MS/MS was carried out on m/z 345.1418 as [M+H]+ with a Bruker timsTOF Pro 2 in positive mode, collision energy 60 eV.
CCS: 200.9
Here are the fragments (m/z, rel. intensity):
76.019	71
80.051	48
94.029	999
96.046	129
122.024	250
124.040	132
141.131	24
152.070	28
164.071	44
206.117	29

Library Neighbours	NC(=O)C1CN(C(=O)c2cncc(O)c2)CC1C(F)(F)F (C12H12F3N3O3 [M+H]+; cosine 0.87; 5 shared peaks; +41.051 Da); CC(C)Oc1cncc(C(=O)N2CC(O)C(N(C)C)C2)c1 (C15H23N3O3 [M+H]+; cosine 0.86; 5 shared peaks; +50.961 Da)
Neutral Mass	344.1348
Candidate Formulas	C15H30Cl2O2S (+0.5 ppm), C16H19F3N2O3 (-0.7 ppm), C11H25FN4O3S2 (-2.0 ppm), C18H26ClFOS (-9.2 ppm); 70 CHNOPSFCl formulas within 10 ppm
Formula	C16H19F3N2O3
Fragments	164.071 C9H10NO2+
Smiles	O=C(c1cncc(O)c1)N1CCC(C(F)(F)F)C2(CCOCC2)C1
Name	5-[5-(trifluoromethyl)-9-oxa-2-azaspiro[5.5]undecane-2-carbonyl]pyridin-3-ol
